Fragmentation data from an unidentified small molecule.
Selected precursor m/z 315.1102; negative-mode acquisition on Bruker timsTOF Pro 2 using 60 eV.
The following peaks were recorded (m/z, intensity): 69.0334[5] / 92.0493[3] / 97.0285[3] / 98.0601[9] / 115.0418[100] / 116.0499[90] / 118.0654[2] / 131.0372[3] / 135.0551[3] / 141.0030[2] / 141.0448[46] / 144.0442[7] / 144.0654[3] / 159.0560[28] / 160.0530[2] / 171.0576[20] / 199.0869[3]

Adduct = [M-H]-
Formula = C15H16N4O4
Groups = carboxylic acid, amide, alcohol, benzene ring, piperidine
Smiles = C1CC(O)(C(=O)O)CCN1C(=O)c1ccc(-n2ccnn2)cc1
Name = 4-hydroxy-1-[4-(1H-1,2,3-triazol-1-yl)benzoyl]piperidine-4-carboxylic acid
